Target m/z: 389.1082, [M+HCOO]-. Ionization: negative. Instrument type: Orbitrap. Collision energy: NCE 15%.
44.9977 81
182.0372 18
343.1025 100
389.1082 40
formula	C16H19ClF2N2O2
neutral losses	CH2O2 (formic acid from the adduct) to 343.1025
smiles	O=C(NC1CCC(F)(F)CC1)NC1CCOc2c(Cl)cccc21
